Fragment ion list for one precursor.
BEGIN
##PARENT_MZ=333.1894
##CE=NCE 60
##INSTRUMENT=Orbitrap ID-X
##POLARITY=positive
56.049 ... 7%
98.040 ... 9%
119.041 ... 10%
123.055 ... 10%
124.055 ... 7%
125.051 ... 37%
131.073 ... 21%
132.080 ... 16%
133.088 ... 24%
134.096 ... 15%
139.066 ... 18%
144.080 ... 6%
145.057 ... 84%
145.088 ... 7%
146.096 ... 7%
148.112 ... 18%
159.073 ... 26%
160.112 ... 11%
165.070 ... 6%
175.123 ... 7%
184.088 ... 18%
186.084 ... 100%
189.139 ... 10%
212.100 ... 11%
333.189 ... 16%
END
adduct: [M+H]+
neutral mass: 332.1813
precursor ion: C18H23F2N4+
fragments: 212.100 C10H12F2N3+; 186.084 C8H10F2N3+; 160.112 C11H14N+; 148.112 C10H14N+; 145.057 C6H7F2N2+; 134.096 C9H12N+; 132.080 C9H10N+; 125.051 C6H6FN2+
formula: C18H22F2N4
rdbe: 9
groups: aniline nitrogen; benzene ring; piperazine; pyrimidine
smiles: Cc1nc(C(F)F)cc(N2CCN(c3cccc(C)c3C)CC2)n1
name: 4-(difluoromethyl)-6-[4-(2,3-dimethylphenyl)piperazin-1-yl]-2-methylpyrimidine
